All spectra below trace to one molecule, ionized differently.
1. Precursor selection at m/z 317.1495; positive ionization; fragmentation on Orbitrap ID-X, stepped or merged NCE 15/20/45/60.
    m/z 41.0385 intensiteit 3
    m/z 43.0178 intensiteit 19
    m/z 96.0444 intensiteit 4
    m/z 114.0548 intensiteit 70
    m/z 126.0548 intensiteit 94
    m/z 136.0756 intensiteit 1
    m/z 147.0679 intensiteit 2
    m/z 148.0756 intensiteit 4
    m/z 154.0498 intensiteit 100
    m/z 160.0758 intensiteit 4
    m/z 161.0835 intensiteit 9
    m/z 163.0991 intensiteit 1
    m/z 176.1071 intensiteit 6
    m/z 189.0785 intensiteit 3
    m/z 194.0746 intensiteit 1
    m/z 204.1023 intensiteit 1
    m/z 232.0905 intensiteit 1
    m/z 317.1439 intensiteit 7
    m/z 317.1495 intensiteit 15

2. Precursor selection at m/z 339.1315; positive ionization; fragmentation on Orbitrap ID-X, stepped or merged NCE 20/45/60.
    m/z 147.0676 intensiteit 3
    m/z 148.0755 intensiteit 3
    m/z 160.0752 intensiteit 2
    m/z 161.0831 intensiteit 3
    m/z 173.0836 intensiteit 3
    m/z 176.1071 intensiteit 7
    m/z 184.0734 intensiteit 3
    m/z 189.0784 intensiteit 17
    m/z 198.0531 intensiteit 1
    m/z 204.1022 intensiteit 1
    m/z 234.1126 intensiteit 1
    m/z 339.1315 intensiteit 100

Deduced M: 316.1422 from 317.1495 as [M+H]+, 316.1423 from 339.1315 as [M+Na]+.
- Give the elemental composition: C17H20N2O4
- Determine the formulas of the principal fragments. from the [M+H]+ precursor, 161.0835 C10H11NO+, 154.0498 C7H8NO3+, 126.0548 C6H8NO2+, 114.0548 C5H8NO2+, 43.0178 C2H3O+
- Best-matching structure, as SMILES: COc1cccc2c1N(C(=O)COCc1cc(C)on1)CCC2
